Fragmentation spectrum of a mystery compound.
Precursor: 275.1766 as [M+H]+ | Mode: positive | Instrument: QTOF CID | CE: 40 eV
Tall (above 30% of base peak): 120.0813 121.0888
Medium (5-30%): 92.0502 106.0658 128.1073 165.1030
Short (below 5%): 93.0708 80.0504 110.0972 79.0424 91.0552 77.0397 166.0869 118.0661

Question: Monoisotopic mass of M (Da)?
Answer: 274.1681
Question: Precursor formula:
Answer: C16H23N2O2+
Question: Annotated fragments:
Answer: 121.0888 C8H11N+; 120.0813 C8H10N+; 92.0502 C6H6N+
Question: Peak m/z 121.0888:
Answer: C8H11N+
Question: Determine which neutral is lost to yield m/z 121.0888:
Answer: C8H12NO2
Question: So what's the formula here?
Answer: C16H22N2O2
Question: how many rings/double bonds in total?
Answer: 7
Question: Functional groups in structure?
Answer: amide; alcohol; pyridine; pyrrolidine
Question: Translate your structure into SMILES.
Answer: C1CC2C(CO)CC1N2C(=O)C(C)(C)c1cccnc1
